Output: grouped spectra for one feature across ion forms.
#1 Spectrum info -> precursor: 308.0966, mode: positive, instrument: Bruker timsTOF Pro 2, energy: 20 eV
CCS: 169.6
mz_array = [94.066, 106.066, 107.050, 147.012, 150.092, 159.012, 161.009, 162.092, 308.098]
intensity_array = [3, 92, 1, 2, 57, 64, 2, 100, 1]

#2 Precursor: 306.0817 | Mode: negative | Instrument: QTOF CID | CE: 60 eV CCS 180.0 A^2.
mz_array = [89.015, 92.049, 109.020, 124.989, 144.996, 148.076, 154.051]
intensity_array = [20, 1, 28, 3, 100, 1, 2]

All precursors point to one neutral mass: 307.0893 from 308.0966 as [M+H]+; 307.0890 from 306.0817 as [M-H]-.
Formula	C15H15ClFN3O
Fragments	from the [M-H]- precursor, 144.996 C5H3ClFN2-; 109.020 C5H2FN2-; 89.015 C5HN2-
Smiles	CCNC(=O)c1ccc(CNc2ncc(Cl)cc2F)cc1
Name	4-{[(5-chloro-3-fluoropyridin-2-yl)amino]methyl}-N-ethylbenzamide
